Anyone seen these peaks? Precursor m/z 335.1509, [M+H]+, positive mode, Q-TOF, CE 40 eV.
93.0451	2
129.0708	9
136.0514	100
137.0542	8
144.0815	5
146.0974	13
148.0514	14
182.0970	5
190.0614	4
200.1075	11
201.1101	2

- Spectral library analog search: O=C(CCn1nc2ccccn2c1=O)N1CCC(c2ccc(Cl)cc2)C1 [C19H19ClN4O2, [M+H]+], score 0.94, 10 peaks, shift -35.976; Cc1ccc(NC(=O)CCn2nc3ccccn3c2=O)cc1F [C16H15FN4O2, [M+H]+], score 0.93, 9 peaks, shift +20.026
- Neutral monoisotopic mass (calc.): 334.1430
- What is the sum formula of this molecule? C19H18N4O2
- Ion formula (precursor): C19H19N4O2+
- The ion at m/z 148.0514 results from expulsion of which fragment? C12H13NO
- Any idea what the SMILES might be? O=C(CCn1nc2ccccn2c1=O)N1CC=C(c2ccccc2)C1
